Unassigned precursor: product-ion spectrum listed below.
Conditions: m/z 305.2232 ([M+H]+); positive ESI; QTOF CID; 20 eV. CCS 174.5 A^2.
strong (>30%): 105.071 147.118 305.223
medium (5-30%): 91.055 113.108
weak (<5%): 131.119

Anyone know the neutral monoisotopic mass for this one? 304.2151. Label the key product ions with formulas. 147.118 C11H15+, 131.119 C6H15N2O+, 113.108 C6H13N2+. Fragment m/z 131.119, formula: C6H15N2O+. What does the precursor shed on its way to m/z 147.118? C7H14N2O2. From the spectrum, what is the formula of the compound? C18H28N2O2. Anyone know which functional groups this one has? amide; alcohol; secondary amine; benzene ring; piperazine. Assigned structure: CCC(CC)(C(=O)N1CCNC(CCO)C1)c1ccccc1.
